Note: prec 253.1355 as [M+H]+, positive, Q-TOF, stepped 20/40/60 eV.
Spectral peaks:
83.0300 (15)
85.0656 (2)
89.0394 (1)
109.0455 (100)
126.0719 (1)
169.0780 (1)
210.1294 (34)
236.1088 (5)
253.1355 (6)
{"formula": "C13H17FN2O2", "smiles": "NC(=O)N(Cc1cccc(F)c1)CC1CCCO1", "name": "1-[(3-fluorophenyl)methyl]-1-[(oxolan-2-yl)methyl]urea"}
